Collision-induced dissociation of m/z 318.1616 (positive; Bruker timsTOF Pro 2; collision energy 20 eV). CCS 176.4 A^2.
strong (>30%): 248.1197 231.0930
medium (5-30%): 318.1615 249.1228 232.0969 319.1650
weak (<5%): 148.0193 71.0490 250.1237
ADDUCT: [M+H]+
CANDIDATE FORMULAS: C17H20FN3O2 (+1.2 ppm), C15H19F4N3 (+8.9 ppm), C14H24FN3O2S (-9.5 ppm); 29 CHNOPSFCl formulas within 10 ppm
FORMULA: C17H20FN3O2
FRAGMENTS: 248.1197 C13H15FN3O+; 231.0930 C13H12FN2O+; 148.0193 C8H3FNO+
NAME: N-[1-(3-cyano-4-fluorobenzoyl)piperidin-4-yl]-2-methylpropanamide
SMILES: CC(C)C(=O)NC1CCN(C(=O)c2ccc(F)c(C#N)c2)CC1
